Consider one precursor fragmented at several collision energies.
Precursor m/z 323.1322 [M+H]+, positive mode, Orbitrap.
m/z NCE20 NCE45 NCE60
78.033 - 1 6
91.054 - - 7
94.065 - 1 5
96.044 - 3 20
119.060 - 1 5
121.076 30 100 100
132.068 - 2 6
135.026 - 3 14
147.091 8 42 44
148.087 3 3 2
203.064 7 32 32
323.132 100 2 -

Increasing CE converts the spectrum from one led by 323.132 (C18H19N4S+) to one led by 121.076 (C7H9N2+).
1. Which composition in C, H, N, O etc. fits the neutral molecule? C18H18N4S
2. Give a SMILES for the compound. c1ccc(-c2csc(N3CCN(c4ccccn4)CC3)n2)cc1
